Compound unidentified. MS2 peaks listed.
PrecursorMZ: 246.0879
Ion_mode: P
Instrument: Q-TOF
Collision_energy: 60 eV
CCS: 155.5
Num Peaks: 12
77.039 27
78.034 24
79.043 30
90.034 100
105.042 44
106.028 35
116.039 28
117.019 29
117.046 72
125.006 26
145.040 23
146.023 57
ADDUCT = [M+H]+
FORMULA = C12H11N3O3
SMILES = COc1cc(C#N)ccc1OCc1noc(C)n1
